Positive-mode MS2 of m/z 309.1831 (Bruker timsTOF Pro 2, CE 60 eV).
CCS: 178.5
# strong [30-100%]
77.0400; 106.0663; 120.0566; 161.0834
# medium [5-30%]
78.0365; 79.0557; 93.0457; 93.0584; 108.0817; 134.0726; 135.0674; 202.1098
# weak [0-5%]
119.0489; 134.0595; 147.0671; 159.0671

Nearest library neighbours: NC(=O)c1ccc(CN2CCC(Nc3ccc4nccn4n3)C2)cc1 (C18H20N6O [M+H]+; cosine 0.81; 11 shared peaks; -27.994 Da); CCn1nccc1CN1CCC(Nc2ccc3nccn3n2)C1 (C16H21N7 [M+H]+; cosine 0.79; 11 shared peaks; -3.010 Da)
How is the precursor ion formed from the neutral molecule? [M+H]+
Suggest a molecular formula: C17H20N6
Main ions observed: 202.1098 C10H12N5+, 161.0834 C8H9N4+, 135.0674 C6H7N4+, 120.0566 C6H6N3+, 108.0817 C7H10N+, 106.0663 C7H8N+, 93.0584 C6H7N+, 77.0400 C6H5+
Inferred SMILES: Cc1ncccc1CN1CCC(Nc2ccc3nccn3n2)C1
